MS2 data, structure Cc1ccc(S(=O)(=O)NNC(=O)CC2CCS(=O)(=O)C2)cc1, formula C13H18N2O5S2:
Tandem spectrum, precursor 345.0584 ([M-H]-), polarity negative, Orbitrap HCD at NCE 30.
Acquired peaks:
strong (>30%): 155.016
medium (5-30%): 161.027 78.985
weak (<5%): 63.962 345.058
